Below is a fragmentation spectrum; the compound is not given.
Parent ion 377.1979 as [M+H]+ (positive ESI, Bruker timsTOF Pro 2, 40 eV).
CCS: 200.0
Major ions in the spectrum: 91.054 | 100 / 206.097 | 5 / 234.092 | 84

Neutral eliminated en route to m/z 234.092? C6H13N3O
Formula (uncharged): C22H24N4O2
Rings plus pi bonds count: 13
Name: 2-[4-(1-benzyl-1H-indole-3-carbonyl)piperazin-1-yl]acetamide
Canonical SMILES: NC(=O)CN1CCN(C(=O)c2cn(Cc3ccccc3)c3ccccc23)CC1
